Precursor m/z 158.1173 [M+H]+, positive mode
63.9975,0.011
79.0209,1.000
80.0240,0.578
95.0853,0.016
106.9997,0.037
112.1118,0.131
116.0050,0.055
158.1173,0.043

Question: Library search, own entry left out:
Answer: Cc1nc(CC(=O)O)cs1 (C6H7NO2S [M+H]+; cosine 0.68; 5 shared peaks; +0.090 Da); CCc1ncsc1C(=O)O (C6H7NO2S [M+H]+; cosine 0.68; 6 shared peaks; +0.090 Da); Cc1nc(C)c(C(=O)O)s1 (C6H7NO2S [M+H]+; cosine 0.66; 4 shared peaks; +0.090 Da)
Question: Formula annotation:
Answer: C8H15NO2
Question: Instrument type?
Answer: Orbitrap ID-X
Question: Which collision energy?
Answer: NCE 15
